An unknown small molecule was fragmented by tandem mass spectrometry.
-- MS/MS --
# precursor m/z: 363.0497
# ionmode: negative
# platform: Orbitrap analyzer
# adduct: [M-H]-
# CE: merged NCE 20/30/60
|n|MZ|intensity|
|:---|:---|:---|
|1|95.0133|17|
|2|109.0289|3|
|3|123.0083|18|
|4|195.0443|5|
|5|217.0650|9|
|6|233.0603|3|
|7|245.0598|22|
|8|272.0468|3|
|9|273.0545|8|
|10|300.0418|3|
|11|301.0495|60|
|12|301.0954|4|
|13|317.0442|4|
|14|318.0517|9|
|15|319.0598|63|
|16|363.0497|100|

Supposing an [M-H]- ion, M works out to 363.0497 + 1.0073 = 364.0570 Da.
Candidates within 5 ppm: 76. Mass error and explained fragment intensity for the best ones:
C12H16N2O9S -1.9 ppm, 89%
C8H12F4N6O4S -2.0 ppm, 92%
C10H10F2N6O7 -2.5 ppm, 98%
C20H12O7 -3.6 ppm, 98%
Tied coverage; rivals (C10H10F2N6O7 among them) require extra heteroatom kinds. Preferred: C20H12O7, -3.6 ppm, RDBE 15.
With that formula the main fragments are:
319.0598 C19H11O5-, loss of carbon dioxide (CO2)
318.0517 C19H10O5-, loss of CHO2
317.0442 C19H9O5-, loss of formic acid (or H2O + CO) (CH2O2)
301.0495 C19H9O4-, loss of CH2O3
273.0545 C18H9O3-, loss of C2H2O4
195.0443 C13H7O2-, loss of C7H4O5
123.0083 C6H3O3-, loss of C14H8O4
109.0289 C6H5O2-, loss of C14H6O5
95.0133 C5H3O2-, loss of C15H8O5
Putative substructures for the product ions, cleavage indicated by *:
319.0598 *c1ccccc1C1(*)c2ccc(O)c(O)c2Oc2c1ccc(O)c2O
318.0517 *c1ccccc1C1(*)c2ccc(O)c(O)c2Oc2c1ccc(O)c2O
317.0442 *c1ccccc1C1(*)c2ccc(O)c(O)c2Oc2c1ccc(O)c2O
What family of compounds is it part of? Benzopyrans / 1-benzopyrans
Solution: Gallein (C20H12O7), SMILES Oc1ccc2c(c1O)Oc1c(ccc(O)c1O)C21OC(=O)c2ccccc21.
